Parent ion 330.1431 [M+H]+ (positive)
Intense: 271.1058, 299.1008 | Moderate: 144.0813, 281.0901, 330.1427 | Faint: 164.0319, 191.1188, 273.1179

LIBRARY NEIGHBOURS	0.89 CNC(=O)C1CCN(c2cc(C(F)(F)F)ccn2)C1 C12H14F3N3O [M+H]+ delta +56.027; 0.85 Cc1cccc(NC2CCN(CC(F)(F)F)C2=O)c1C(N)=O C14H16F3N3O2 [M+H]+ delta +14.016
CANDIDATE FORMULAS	C8H18F3N9S (+0.1 ppm), C15H18F3N3O2 (+2.2 ppm), C14H23ClF3NO2 (-3.4 ppm), C12H27NO5S2 (+8.4 ppm); 47 CHNOPSFCl formulas within 10 ppm
FORMULA	C15H18F3N3O2
SMILES	CNC(=O)c1cc(C)ccc1NC1CCN(CC(F)(F)F)C1=O
INSTRUMENT	Bruker timsTOF Pro 2
COLLISION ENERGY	20 eV
CCS	171.3
